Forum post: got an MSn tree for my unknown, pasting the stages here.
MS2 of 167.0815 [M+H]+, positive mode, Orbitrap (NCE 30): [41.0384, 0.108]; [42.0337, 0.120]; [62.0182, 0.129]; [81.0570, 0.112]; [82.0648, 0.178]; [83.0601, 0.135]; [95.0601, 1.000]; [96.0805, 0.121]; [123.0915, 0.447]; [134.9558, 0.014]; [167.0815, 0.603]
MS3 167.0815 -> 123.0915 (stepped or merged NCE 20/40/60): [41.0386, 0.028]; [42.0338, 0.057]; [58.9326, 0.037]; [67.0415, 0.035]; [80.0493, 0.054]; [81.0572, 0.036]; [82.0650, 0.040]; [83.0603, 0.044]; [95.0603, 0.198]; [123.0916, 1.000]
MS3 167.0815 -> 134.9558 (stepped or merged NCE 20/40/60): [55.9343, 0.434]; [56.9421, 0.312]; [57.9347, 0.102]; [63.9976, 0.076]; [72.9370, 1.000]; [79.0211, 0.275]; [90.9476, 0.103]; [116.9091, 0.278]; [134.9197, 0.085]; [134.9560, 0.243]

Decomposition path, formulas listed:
C8H11N2O2+ -(CO2)-> C7H11N2+
1. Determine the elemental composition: C8H10N2O2
2. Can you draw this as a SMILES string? Cn1ncc(C2CC2)c1C(=O)O
